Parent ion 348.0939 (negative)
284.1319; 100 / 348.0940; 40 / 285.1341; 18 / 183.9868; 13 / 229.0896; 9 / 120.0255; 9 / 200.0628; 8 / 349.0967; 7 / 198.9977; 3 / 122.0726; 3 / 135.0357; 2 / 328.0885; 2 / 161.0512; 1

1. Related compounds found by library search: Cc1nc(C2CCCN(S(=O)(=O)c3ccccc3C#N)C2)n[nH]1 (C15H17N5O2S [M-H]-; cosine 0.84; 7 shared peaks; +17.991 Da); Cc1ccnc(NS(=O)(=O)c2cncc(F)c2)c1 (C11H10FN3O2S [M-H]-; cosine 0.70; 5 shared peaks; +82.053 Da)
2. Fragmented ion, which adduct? [M-H]-
3. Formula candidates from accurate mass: C15H13F6N3 (-0.5 ppm), C16H20N3O2PS (-0.6 ppm), C15H16FN5O2S (+0.9 ppm), C18H21ClNO2P (+3.8 ppm), C18H18F2NO2P (-9.0 ppm); 83 CHNOPSFCl formulas within 10 ppm
4. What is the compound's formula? C15H16FN5O2S
5. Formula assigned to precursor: C15H15FN5O2S-
6. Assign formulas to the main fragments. 120.0255 C7H3FN-
7. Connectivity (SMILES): CN1CCN(S(=O)(=O)c2ccc(F)cc2C#N)CC1c1ncc[nH]1
8. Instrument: Bruker timsTOF Pro 2
9. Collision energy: 20 eV
10. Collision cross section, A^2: 169.9
